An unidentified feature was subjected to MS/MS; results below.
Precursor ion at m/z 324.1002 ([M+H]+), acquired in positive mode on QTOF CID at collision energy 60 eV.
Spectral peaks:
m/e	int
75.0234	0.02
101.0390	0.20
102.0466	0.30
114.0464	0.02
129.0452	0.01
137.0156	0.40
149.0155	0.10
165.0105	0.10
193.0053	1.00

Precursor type [M+H]+; M(neutral) = 324.1002 - 1.0073 = 323.0929 Da.
Only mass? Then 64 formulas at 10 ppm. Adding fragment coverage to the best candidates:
C16H18ClNO4 +1.5 ppm, 99%
C15H18NO5P +2.1 ppm, 99%
C13H20F2NO2PS +2.7 ppm, 99%
C14H14FN3O5 +3.6 ppm, 73%
C10H13N9O2S +5.1 ppm, 77%
Fragments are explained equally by C16H18ClNO4 and C15H18NO5P; identified formula C16H18ClNO4 (+1.5 ppm, RDBE 8).
Fragment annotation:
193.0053 C10H6ClO2+, loss of C6H13NO2
165.0105 C9H6ClO+, loss of C7H13NO3
149.0155 C9H6Cl+, loss of C7H13NO4
137.0156 C8H6Cl+, loss of C8H13NO4
102.0466 C8H6+, loss of C8H13ClNO4
101.0390 C8H5+, loss of C8H14ClNO4
Observed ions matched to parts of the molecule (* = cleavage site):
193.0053 *C(=O)c1oc2ccc(Cl)cc2c1C
165.0105 *c1oc2ccc(Cl)cc2c1C
The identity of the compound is Cc1c(C(=O)NCCC(=O)OC(C)C)oc2ccc(Cl)cc12, formula C16H18ClNO4.
